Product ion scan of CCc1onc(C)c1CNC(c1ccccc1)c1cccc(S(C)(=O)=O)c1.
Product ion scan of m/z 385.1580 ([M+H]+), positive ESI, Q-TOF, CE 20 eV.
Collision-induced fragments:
96.082;8 "C6H10N+",124.076;24 "C7H10NO+",166.078;3 "C13H10+",245.064;100 "C14H13O2S+",260.074;4 "C14H14NO2S+",385.159;81 "C21H25N2O3S+"
